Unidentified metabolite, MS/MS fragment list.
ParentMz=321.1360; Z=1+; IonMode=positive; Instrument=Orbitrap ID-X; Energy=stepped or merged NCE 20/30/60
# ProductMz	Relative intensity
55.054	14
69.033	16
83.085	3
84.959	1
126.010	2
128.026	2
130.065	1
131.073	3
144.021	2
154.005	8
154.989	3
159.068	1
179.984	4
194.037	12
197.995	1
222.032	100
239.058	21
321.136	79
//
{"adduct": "[M+H]+", "formula": "C17H21ClN2O2", "rdbe": "8", "groups": "amide; benzene ring; aryl chloride", "smiles": "C(=O)(Nc1ccc(Cl)c(C(=O)NC2CCCCC2)c1)C1CC1"}
